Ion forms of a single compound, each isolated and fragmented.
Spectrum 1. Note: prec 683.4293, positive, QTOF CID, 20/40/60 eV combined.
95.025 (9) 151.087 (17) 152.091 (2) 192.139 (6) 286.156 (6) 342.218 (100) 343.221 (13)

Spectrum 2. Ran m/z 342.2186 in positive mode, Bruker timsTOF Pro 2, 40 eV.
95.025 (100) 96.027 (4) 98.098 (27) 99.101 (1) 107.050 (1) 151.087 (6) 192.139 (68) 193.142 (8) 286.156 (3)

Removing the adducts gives 341.2110 from 683.4293 as [2M+H]+, 341.2113 from 342.2186 as [M+H]+.
Molecular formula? C20H27N3O2. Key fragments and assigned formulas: from the [M+H]+ precursor, 286.156 C16H20N3O2+, 192.139 C12H18NO+, 151.087 C8H11N2O+, 98.098 C6H12N+, 95.025 C4H3N2O+. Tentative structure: CC(C)(C)n1cc(C(=O)N2CCC(COc3ccccc3)CC2)cn1.
